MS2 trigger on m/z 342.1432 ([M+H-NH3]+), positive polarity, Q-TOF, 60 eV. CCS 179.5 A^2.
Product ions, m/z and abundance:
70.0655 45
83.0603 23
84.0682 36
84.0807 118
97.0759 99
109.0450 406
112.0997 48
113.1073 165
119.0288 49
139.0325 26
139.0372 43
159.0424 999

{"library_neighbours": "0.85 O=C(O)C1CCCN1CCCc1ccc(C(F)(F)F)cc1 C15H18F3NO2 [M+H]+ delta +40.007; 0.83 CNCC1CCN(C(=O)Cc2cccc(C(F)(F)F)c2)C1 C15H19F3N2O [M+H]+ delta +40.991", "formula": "C16H21F3N4O2", "fragments": "159.0424 C8H6F3+, 119.0288 C8H4F+, 113.1073 C6H13N2+, 112.0997 C6H12N2+, 109.0450 C7H6F+, 97.0759 C5H9N2+, 84.0807 C5H10N+, 70.0655 C4H8N+", "smiles": "c1cc(C(F)(F)F)ccc1CN1CCN(C(C)C(=O)NC(N)=O)CC1"}
